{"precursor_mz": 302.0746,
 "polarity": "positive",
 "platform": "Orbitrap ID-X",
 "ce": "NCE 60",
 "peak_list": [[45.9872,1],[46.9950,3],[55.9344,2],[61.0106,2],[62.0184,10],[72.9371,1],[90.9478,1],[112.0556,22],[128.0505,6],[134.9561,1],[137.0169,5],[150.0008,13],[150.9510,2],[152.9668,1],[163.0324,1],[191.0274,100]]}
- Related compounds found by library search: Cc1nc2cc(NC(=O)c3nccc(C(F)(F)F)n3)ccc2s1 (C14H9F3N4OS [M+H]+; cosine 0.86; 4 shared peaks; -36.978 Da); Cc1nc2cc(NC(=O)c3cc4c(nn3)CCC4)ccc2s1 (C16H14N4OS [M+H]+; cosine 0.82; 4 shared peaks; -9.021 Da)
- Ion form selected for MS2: [M+H]+
- Candidate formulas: C12H10F3N3O3 (-0.3 ppm), C10H12F5N3S (+0.4 ppm), C8H17FN3O4PS (+3.9 ppm), C15H12FN3OS (-3.9 ppm); 26 CHNOPSFCl formulas within 5 ppm
- Which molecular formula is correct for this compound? C15H12FN3OS
- Present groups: amide, benzene ring, pyridine, thiazole, aryl fluoride
- Enter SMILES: Cc1nc2cc(NC(=O)c3ncc(F)cc3C)ccc2s1
